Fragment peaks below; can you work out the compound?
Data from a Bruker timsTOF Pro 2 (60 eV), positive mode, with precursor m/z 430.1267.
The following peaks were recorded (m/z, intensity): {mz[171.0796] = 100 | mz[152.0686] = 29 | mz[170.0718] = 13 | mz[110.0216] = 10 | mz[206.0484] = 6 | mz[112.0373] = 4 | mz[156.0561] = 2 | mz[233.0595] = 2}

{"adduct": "[M+H]+", "formula": "C18H19ClF3N5O2", "smiles": "Cc1cc(C)n(-c2ccc(Cl)c(C(=O)NC3CCCN(CC(F)(F)F)C3=O)n2)n1"}
